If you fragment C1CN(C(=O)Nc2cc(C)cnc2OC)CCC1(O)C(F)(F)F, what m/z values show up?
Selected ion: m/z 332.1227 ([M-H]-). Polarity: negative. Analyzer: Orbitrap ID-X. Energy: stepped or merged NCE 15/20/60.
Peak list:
intense (over 30%):
262.1198 [C13H16N3O3-] 122.0488 [C6H6N2O-] 68.9956 [CF3-] 332.1231 [C14H17F3N3O3-] 41.9983 [CNO-]
moderate (5 to 30%):
137.0720 [C7H9N2O-] 98.0609 [C5H8NO-] 168.0640 [C6H9F3NO-] 180.0777 [C8H10N3O2-] 69.0345 [C4H5O-]
faint (up to 5%):
192.0779 [C9H10N3O2-] 41.0030 [C2HO-]
